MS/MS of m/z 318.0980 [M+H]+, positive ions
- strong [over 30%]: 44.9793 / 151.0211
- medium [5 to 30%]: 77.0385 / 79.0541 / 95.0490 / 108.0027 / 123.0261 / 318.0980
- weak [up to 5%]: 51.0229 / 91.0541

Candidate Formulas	C17H19NOS2 (-0.3 ppm), C7H17F2N7OS2 (+1.0 ppm), C9H21ClFN5S2 (-1.2 ppm), C12H11F4N5O (+2.4 ppm), C10H16F4N3O2P (-2.8 ppm); 26 CHNOPSFCl formulas within 5 ppm
Formula	C17H19NOS2
Smiles	CSc1ccccc1C(=O)N1CCC(c2cccs2)CC1
Instrument	Orbitrap ID-X, MSn scans merged into one pseudo-MS2
Collision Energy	merged NCE 20/30/40/60
